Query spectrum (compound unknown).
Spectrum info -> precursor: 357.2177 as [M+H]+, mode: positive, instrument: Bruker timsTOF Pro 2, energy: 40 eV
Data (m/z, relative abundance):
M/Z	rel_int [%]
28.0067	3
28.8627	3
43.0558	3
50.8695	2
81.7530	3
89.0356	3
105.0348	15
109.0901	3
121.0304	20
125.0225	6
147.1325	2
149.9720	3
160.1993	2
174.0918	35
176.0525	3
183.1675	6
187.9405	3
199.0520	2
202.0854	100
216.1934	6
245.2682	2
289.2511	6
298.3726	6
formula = C21H28N2O3
smiles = c1ccccc1C(=O)N1CCCC1C(=O)N1CCOC2(CCCCC2)C1
name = 4-(1-benzoylpyrrolidine-2-carbonyl)-1-oxa-4-azaspiro[5.5]undecane
